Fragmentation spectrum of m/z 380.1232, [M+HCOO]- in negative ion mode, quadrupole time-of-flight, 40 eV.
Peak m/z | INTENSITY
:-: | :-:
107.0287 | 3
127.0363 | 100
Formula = C17H16F3N3O
Fragments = 127.0363 C7H5F2-, 107.0287 C7H4F-
Smiles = C1CN(c2ncccc2F)CC1NC(=O)Cc1ccc(F)c(F)c1
Name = 2-(3,4-difluorophenyl)-N-[1-(3-fluoropyridin-2-yl)pyrrolidin-3-yl]acetamide
